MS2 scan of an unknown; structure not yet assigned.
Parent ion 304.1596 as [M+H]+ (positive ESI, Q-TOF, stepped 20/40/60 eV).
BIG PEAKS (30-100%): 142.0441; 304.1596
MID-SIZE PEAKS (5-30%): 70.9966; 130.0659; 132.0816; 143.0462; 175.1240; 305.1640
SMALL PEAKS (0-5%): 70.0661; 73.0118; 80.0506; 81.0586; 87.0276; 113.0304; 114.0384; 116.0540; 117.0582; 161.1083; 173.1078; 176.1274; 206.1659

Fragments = 175.1240 C11H15N2+, 142.0441 C5H8N3S+, 132.0816 C9H10N+, 130.0659 C9H8N+, 117.0582 C8H7N+
Formula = C15H21N5S
Rdbe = 8
Smiles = CN(Cc1csnn1)CC1CCN(C)C1c1cccnc1
